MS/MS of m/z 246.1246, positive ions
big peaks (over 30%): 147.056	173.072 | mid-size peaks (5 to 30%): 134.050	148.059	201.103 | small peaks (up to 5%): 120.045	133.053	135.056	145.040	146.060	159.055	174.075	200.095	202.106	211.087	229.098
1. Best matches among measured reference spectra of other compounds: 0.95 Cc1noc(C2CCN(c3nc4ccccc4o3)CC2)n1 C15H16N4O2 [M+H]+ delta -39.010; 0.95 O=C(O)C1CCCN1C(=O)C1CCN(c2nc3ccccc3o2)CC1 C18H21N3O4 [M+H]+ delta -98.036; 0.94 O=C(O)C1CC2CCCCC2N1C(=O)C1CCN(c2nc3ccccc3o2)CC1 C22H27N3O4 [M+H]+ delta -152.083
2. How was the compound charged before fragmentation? [M+H]+
3. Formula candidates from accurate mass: C5H17ClFN7O (+2.5 ppm), C11H20NO3P (-3.1 ppm), C13H15N3O2 (+3.7 ppm), C10H19ClF3N (+6.2 ppm), C8H15F4N3O (+9.0 ppm); 10 CHNOPSFCl formulas within 10 ppm
4. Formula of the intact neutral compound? C13H15N3O2
5. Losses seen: H3N (ammonia) to 229.098; CH3NO (formamide (or NH3 + CO)) to 201.103
6. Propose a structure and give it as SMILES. NC(=O)C1CCN(c2nc3ccccc3o2)CC1
7. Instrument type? Bruker timsTOF Pro 2
8. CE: 40 eV
